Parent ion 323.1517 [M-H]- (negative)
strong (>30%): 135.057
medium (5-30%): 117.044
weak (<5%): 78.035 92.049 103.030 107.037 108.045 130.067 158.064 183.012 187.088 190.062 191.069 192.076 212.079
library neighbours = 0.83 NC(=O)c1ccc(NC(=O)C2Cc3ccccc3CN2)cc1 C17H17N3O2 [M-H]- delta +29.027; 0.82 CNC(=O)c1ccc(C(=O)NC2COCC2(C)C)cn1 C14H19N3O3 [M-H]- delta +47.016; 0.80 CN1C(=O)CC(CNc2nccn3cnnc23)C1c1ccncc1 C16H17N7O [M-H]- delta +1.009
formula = C18H20N4O2
fragments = 190.062 C9H8N3O2-; 135.057 C7H7N2O-; 117.044 C7H5N2-
smiles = CNC(=O)c1ccc(C(=O)NCC2NCCc3ccccc32)cn1
instrument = Bruker timsTOF Pro 2
collision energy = 40 eV
ccs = 195.0
